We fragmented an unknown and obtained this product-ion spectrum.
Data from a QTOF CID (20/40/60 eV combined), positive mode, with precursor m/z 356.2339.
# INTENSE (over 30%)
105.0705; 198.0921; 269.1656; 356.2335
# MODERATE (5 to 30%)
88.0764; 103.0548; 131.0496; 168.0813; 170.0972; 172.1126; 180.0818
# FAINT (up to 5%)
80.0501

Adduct [M+H]+ -> M = 356.2339 - 1.0073 = 355.2266 Da
Within 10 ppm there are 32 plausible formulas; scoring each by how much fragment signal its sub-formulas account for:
C21H29N3O2 +1.8 ppm, 100%
C11H27F2N9O2 +2.9 ppm, 78%
C16H30ClN7 +4.2 ppm, 80%
C17H25N9 +9.4 ppm, 92%
m/z 88.0764 fits C21H29N3O2 (as C4H10NO+) and rules out C17H25N9.
The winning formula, C21H29N3O2, shows a +1.8 ppm deviation and RDBE 9.
Explained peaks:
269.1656 C17H21N2O+, loss of morpholine (C4H9NO)
198.0921 C13H12NO+, loss of C8H18N2O
180.0818 C13H10N+, loss of C8H20N2O2
172.1126 C12H14N+, loss of C9H16N2O2
170.0972 C12H12N+, loss of C9H18N2O2
168.0813 C12H10N+, loss of C9H20N2O2
105.0705 C8H9+, loss of C13H21N3O2
Fragment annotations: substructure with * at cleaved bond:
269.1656 *C(C)(C)CNC(=O)c1cccn1CCc1ccccc1
198.0921 *C(=O)c1cccn1CCc1ccccc1
172.1126 *c1cccn1CCc1ccccc1
170.0972 *c1cccn1CCc1ccccc1
All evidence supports C21H29N3O2 with the connectivity CC(C)(CNC(=O)c1cccn1CCc1ccccc1)N1CCOCC1.
